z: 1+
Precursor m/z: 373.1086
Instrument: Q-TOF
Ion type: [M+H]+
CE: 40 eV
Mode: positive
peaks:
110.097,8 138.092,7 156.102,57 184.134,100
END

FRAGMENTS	184.134 C10H18NO2+, 156.102 C8H14NO2+, 110.097 C7H12N+
FORMULA	C17H22Cl2N2O3
RDBE	7
GROUPS	ester, amide, tertiary amine, benzene ring, piperidine, aryl chloride
SMILES	CCOC(=O)C1CCCN(C(C)C(=O)Nc2cc(Cl)ccc2Cl)C1
